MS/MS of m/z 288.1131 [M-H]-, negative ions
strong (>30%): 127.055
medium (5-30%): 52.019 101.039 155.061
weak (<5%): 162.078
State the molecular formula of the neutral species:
C18H15N3O
Output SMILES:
c1(-c2ccccc2)cc(C(=O)NCc2ccccc2)cnn1
MS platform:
Orbitrap ID-X
Energy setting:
60% (normalized)
